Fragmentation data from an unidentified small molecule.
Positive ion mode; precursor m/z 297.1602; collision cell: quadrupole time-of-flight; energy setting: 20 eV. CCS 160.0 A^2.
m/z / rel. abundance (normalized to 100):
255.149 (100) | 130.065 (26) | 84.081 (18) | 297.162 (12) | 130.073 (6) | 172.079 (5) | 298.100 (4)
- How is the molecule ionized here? [M+H-NH3]+
- Determine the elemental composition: C18H23N3O2
- Report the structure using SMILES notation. NC(=O)CC1CCCCN1C(=O)CCn1ccc2ccccc21
